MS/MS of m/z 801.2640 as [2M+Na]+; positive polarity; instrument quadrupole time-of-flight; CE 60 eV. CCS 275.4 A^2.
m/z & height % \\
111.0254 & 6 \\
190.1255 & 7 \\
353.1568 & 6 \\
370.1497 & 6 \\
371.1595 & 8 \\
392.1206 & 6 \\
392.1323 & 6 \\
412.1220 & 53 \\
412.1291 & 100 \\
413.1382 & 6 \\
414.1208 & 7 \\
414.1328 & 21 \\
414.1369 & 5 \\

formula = C17H22F3N3O2S
smiles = Cc1csc(C(NC(=O)N2CC3(CCOCC3)C2C2CC2)C(F)(F)F)n1
